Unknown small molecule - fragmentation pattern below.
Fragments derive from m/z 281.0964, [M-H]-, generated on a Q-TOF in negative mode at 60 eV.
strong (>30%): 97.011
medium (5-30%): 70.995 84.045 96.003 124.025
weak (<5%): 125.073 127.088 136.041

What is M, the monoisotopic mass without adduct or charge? 282.1038
What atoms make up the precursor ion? C13H17N2O3S-
Peak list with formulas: 127.088 C6H11N2O-; 125.073 C6H9N2O-; 97.011 C5H5S-; 96.003 C5H4S-; 84.045 C4H6NO-
Annotation, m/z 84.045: C4H6NO-
Which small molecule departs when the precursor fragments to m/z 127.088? C7H6O2S
What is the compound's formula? C13H18N2O3S
Q: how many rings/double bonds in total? 6
Detected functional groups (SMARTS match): carboxylic acid, amide, tertiary amine, pyrrolidine, thiophene
Can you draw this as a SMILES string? Cc1ccsc1CNC(=O)CN1CCCC1C(=O)O
